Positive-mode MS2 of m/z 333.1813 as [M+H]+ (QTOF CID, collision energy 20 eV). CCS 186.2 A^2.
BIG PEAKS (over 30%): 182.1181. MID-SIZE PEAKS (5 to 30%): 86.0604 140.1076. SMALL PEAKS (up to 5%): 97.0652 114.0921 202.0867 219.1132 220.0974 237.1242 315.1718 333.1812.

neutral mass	332.1736
candidate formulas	C11H24N8O2S (-0.8 ppm), C18H24N2O4 (+1.3 ppm), C11H21F5N6 (-2.3 ppm), C15H28ClF3O2 (+3.1 ppm), C10H25FN4O7 (+9.9 ppm); 36 CHNOPSFCl formulas within 10 ppm
formula	C18H24N2O4
fragments	182.1181 C10H16NO2+, 140.1076 C8H14NO+, 86.0604 C4H8NO+
name	3-[3-(cyclopentylformamido)butanamido]-4-methylbenzoic acid
smiles	Cc1ccc(C(=O)O)cc1NC(=O)CC(C)NC(=O)C1CCCC1
